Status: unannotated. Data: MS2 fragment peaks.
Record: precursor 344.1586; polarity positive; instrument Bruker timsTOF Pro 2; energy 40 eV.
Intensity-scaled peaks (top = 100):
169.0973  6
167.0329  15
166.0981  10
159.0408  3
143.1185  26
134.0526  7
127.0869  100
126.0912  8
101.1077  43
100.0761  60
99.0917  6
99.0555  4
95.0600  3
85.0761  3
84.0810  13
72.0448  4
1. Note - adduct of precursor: [M+H]+
2. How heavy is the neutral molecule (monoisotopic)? 343.1508
3. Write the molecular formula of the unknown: C16H20F3N3O2
4. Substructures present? amide; urea; benzene ring; aryl fluoride
5. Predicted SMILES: O=C(NCCc1cc(F)c(F)c(F)c1)N1CCCN(C(C)=O)CC1
